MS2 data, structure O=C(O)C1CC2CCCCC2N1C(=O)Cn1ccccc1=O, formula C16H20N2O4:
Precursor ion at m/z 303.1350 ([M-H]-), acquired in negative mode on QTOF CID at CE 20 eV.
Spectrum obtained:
303.136 100
168.104 47
259.146 34
108.046 17
94.031 12
241.134 3
CCS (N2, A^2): 174.7
